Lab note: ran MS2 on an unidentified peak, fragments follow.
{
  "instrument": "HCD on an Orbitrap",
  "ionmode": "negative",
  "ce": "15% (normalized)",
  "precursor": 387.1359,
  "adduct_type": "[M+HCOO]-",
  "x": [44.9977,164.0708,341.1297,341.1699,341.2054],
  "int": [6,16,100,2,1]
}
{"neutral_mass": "342.1380", "neutral_losses": "CH2O2 (formic acid from the adduct) to 341.1297", "formula": "C19H19FN2O3", "smiles": "Cc1ccccc1OCC(=O)NC1CC(=O)N(c2ccc(F)cc2)C1"}
